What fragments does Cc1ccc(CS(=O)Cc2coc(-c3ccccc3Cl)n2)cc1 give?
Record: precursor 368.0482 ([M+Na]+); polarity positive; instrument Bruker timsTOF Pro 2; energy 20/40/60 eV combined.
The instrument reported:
Mz 176.027 Int 4 / Mz 215.011 Int 15 / Mz 262.978 Int 100 (C10H7ClNNaO2S+) / Mz 368.049 Int 49 (C18H16ClNNaO2S+)
CCS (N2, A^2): 177.7
